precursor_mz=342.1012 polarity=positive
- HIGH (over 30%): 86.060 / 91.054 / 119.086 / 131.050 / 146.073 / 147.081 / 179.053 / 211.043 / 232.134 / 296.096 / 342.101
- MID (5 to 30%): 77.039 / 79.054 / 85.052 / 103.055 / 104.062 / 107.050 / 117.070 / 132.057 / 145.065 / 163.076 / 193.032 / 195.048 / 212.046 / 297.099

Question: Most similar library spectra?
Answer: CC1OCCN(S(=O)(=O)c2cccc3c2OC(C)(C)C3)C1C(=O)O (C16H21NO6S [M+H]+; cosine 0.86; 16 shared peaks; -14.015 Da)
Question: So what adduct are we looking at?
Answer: [M+H]+
Question: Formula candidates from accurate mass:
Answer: C12H21Cl2F4NO (+0.9 ppm), C15H19NO6S (+1.8 ppm), C24H11N3 (-4.0 ppm), C13H13F6N3O (-6.9 ppm), C19H11N5O2 (+7.8 ppm); 79 CHNOPSFCl formulas within 10 ppm
Question: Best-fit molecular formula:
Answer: C15H19NO6S
Question: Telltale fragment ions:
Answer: 91.054 = benzyl/tropylium
Question: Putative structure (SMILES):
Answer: CC1(C)Cc2cccc(S(=O)(=O)N3CCOC(C(=O)O)C3)c2O1
Question: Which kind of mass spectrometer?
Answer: Bruker timsTOF Pro 2
Question: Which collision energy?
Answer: 20/40/60 eV combined
Question: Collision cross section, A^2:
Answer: 168.4
